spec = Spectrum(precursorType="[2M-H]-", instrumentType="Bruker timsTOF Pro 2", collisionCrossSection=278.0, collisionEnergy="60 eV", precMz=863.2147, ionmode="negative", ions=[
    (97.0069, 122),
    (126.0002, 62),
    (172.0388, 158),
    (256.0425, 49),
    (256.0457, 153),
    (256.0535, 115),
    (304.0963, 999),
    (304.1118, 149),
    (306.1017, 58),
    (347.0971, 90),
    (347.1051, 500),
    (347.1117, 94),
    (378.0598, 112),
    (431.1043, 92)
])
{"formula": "C22H19F3N2O2S", "smiles": "O=C(NC(Cc1ccccc1)C(=O)NCc1cccc(C(F)(F)F)c1)c1cccs1"}
